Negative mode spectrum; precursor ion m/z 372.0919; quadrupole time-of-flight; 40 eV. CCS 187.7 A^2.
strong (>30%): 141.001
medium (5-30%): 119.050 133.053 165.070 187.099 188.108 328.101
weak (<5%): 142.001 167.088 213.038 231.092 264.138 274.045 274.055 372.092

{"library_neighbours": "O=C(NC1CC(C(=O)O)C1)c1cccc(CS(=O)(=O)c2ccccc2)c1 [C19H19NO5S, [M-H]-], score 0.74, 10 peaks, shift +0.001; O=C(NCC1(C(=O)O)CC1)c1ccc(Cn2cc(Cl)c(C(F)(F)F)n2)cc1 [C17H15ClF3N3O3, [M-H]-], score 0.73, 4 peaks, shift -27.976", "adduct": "[M-H]-", "neutral_mass": "373.0984", "formula": "C19H19NO5S", "precursor_ion": "C19H18NO5S-", "fragments": "328.101 C18H18NO3S-, 274.055 C14H12NO3S-, 188.108 C12H14NO-, 141.001 C6H5O2S-, 119.050 C8H7O-", "groups": "carboxylic acid, amide, sulfone, benzene ring, pyrrolidine", "smiles": "O=C(O)C1CCN(C(=O)c2cccc(CS(=O)(=O)c3ccccc3)c2)C1"}
